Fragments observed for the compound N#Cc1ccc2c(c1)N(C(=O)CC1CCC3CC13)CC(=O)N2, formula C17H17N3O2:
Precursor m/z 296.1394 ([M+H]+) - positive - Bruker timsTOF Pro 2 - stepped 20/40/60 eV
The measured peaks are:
above 30% of base peak: [81.071, 296.140]
5-30%: [79.055, 95.086, 144.057, 146.073, 172.051]
below 5%: [123.082]
